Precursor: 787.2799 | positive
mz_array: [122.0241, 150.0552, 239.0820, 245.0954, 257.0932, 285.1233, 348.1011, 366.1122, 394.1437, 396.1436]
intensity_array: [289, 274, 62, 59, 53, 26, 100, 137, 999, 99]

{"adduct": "[2M+H]+", "neutral_mass": "393.1358", "formula": "C18H23N3O5S", "smiles": "CCOc1ccc(NC(=O)c2cccnc2OCC)cc1S(=O)(=O)N(C)C", "instrument": "Bruker timsTOF Pro 2", "collision_energy": "stepped 20/40/60 eV", "ccs": "263.1"}
